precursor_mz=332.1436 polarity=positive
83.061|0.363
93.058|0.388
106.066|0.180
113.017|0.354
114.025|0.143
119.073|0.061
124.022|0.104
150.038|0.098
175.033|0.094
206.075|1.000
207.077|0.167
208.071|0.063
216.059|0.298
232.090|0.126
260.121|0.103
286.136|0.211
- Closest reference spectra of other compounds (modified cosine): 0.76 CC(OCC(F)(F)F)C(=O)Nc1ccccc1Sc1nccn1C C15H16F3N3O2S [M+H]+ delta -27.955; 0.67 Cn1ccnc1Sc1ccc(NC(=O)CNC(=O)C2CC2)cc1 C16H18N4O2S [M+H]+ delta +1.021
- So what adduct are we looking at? [M+H]+
- Assigned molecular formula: C17H21N3O2S
- Structure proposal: CC(OCC1CC1)C(=O)Nc1ccccc1Sc1nccn1C
- Identified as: 2-(cyclopropylmethoxy)-N-{2-[(1-methyl-1H-imidazol-2-yl)sulfanyl]phenyl}propanamide
- Instrument: Bruker timsTOF Pro 2
- Collision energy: 40 eV
- Collision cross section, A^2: 178.5
